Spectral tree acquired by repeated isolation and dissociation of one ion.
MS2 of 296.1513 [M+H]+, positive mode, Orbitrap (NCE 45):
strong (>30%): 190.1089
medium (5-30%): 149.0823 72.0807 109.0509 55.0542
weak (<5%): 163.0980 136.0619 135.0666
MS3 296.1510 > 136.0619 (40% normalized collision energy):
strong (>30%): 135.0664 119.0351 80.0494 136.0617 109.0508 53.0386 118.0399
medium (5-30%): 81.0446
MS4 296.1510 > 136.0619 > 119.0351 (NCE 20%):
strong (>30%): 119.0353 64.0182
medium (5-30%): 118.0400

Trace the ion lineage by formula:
C16H18N5O+ -(C11H12O)-> C5H6N5+ -(H3N)-> C5H3N4+
Formula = C16H17N5O
Smiles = c1ccc2c(c1)OC(C)(C)CN(c1ncnc3[nH]ncc13)C2
Name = 2,2-dimethyl-4-{1H-pyrazolo[3,4-d]pyrimidin-4-yl}-2,3,4,5-tetrahydro-1,4-benzoxazepine
